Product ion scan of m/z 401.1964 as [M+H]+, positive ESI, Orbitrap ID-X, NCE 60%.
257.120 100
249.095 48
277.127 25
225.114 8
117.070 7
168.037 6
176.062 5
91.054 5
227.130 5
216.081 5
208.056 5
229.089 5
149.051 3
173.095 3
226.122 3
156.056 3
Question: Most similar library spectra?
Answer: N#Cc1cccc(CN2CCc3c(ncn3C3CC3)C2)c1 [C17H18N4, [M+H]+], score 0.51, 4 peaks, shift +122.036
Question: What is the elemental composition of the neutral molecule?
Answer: C22H23F3N4
Question: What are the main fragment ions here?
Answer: 277.127 C14H15F2N4+, 257.120 C14H14FN4+, 249.095 C12H11F2N4+
Question: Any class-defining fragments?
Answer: 91.054 = benzyl/tropylium
Question: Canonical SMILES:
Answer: c1(N2CCC(c3ccccc3)CC2)ccn2c(CC3CC3)nnc2c1C(F)(F)F
